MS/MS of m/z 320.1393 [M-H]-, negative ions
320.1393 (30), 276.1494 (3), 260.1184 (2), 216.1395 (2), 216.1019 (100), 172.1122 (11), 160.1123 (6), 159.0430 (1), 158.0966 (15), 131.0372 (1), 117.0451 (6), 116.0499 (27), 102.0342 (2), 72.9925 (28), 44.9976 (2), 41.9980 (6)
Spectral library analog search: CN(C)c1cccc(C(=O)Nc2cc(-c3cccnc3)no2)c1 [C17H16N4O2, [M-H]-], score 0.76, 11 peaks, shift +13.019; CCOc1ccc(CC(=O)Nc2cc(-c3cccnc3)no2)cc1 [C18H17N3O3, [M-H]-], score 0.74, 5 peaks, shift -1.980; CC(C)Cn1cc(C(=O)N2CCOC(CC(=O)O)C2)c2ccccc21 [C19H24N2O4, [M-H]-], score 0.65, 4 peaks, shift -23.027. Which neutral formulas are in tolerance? C14H19F4N3O (+0.5 ppm), C14H20ClN7 (-0.9 ppm), C12H16FN9O (+1.2 ppm), C11H23N5O4S (-1.6 ppm), C19H19N3O2 (-3.6 ppm); 17 CHNOPSFCl formulas within 5 ppm. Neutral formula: C19H19N3O2. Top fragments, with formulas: 160.1123 C11H14N-, 158.0966 C11H12N-, 117.0451 C7H5N2-. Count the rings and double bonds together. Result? 12. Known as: 4-TERT-BUTYL-N-[3-(PYRIDIN-2-YL)-1,2-OXAZOL-5-YL]BENZAMIDE. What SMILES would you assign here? CC(C)(C)c1ccc(C(=O)Nc2cc(-c3ccccn3)no2)cc1. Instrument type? Orbitrap ID-X. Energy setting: 45% (normalized).
